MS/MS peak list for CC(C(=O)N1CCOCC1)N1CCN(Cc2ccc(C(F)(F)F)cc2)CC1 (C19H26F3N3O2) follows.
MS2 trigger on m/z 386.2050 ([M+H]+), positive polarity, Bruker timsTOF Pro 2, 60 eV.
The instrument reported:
70.066 2% = C4H8N+, 84.081 25% = C5H10N+, 97.076 16% = C5H9N2+, 109.045 6% = C7H6F+, 111.092 3% = C6H11N2+, 112.100 11% = C6H12N2+, 159.042 100% = C8H6F3+, 185.058 2% = C10H8F3+, 214.084 12% = C11H11F3N+, 228.099 4% = C12H13F3N+, 271.141 5% = C14H18F3N2+
CCS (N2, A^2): 194.0
